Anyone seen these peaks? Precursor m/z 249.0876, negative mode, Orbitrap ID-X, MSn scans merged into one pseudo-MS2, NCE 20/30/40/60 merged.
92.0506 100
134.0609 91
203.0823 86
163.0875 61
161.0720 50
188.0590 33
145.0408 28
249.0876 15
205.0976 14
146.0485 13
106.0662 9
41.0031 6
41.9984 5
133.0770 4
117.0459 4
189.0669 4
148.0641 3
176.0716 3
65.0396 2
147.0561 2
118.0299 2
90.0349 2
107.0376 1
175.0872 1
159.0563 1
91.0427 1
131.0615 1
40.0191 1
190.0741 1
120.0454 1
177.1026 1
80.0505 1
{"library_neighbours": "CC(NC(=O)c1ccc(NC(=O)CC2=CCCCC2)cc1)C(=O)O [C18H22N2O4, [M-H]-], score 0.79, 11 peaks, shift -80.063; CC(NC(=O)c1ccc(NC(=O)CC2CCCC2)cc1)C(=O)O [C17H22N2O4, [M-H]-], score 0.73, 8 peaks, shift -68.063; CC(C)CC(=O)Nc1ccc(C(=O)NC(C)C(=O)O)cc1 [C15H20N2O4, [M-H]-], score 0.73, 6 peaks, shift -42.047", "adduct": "[M-H]-", "candidate_formulas": "C12H14N2O4 (-1.9 ppm), C7H14F4N2O3 (+3.3 ppm), C13H15FN2S (+3.5 ppm); 6 CHNOPSFCl formulas within 5 ppm", "formula": "C12H14N2O4", "smiles": "N(C)(CC(=O)O)C(=O)c1ccc(NC(C)=O)cc1"}
